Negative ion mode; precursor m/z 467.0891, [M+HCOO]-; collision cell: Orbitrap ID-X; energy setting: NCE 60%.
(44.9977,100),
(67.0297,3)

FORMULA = C20H17F3N2O3S
FRAGMENTS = 44.9977 CHO2-
RDBE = 12
GROUPS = alcohol; thioether; benzene ring; imidazole; trifluoromethyl
SMILES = n1(Cc2ccc3c(c2)OCO3)c(CO)cnc1SCc1cccc(C(F)(F)F)c1
